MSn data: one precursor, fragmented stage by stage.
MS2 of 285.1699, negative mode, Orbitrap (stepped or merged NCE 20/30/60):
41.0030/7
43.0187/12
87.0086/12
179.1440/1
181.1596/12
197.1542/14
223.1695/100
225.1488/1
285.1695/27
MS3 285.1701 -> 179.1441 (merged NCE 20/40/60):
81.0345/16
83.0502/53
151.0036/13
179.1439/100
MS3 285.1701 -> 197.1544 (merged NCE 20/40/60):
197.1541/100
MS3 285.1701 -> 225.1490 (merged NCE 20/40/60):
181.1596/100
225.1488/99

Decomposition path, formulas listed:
C15H25O5- -(C3H6O4)-> C12H19O-
C15H25O5- -(C3H4O3)-> C12H21O2-
C15H25O5- -(C2H4O2)-> C13H21O3-
adduct	[M-H]-
formula	C15H26O5
class	Lipids and lipid-like molecules > Fatty Acyls > Fatty acids and conjugates
smiles	CCCCCC=CCCCC(C(=O)O)C(O)CC(=O)O
